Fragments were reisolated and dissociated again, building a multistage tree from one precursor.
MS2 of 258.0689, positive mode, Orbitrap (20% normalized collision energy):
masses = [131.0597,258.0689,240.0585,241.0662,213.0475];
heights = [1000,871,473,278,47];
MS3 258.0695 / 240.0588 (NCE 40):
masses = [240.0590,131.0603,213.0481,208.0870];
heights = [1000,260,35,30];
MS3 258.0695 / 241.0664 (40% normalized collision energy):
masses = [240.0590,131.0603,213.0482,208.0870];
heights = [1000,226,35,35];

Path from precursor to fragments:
C13H12N3OS+, minus H2O gives C13H10N3S+
C13H12N3OS+, minus HO gives C13H11N3S+
ADDUCT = [M+H]+
FORMULA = C13H11N3OS
NAME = (1Z)-2-(1H-benzimidazol-2-yl)-1-thien-2-ylethanone oxime
SMILES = ON=C(Cc1nc2ccccc2[nH]1)c1cccs1
